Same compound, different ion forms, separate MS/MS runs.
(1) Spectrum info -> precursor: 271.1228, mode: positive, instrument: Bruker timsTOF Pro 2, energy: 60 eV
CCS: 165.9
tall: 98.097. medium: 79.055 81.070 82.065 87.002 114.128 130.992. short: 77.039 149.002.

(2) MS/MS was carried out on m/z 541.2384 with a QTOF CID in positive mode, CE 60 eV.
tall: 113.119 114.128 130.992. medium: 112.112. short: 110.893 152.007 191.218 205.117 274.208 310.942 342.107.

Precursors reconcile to 270.1155 from 271.1228 as [M+H]+; 270.1156 from 541.2384 as [2M+H]+.
{"formula": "C11H18N4O2S", "fragments": "from the [M+H]+ precursor, 130.992 C3H3N2O2S+; 114.128 C7H16N+; 98.097 C6H12N+; 87.002 C2H3N2S+; 81.070 C6H9+", "smiles": "CCCC(C#N)(CCC)NS(=O)(=O)c1c[nH]cn1"}
